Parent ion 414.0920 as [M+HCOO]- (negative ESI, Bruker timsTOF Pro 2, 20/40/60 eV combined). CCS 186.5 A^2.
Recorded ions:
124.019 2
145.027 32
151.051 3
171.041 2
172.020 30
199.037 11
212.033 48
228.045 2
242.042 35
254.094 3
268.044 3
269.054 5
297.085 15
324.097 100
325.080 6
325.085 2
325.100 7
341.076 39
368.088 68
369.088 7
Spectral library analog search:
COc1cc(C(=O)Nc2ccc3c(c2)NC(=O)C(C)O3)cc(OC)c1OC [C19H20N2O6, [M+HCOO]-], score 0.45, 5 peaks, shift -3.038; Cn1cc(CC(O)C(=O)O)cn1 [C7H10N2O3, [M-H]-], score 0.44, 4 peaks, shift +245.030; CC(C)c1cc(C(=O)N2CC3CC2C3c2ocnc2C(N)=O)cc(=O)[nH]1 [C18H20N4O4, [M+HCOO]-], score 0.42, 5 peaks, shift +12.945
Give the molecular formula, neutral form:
C16H14F3N3O4
Peak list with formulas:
368.088 C16H13F3N3O4-, 341.076 C15H12F3N2O4-, 324.097 C15H13F3N3O2-, 212.033 C10H5F3NO-, 145.027 C7H4F3-
Report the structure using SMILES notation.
c1(-c2ccccc2C(F)(F)F)cc(C(=O)N2CC(=O)NC(CO)C2)no1
Identified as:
(6S)-6-(hydroxymethyl)-4-{5-[2-(trifluoromethyl)phenyl]-1,2-oxazole-3-carbonyl}piperazin-2-one
